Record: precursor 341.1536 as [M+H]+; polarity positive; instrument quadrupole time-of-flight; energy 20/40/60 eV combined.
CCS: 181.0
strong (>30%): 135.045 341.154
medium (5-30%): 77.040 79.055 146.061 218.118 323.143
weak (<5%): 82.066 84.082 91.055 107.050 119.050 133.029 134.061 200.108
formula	C16H24N2O4S
smiles	CCCS(=O)(=O)NC1CCN(Cc2ccccc2C(=O)O)CC1
